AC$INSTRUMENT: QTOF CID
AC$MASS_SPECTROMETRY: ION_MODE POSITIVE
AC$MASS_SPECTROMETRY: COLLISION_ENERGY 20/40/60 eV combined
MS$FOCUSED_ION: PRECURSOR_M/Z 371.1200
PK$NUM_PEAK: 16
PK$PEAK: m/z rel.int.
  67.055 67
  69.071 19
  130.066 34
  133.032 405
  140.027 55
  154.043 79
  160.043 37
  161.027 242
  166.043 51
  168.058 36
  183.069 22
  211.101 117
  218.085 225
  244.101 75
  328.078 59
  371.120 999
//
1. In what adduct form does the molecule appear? [M+H]+
2. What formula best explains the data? C17H23ClN2O3S
3. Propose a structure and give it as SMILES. N1(C(=O)C2CCS(=O)(=O)CC2)CCCN(c2ccccc2Cl)CC1
